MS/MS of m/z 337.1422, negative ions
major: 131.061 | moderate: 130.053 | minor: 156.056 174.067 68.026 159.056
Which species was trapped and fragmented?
[M-H]-
Identify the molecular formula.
C17H18N6O2
Fragmentation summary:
156.056 C9H6N3-
Can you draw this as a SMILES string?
Cc1ccc(-n2cnnc2)c(C(=O)NC2CC(O)C2n2cccn2)c1
Instrument:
Bruker timsTOF Pro 2
Energy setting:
60 eV
CCS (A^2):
180.3
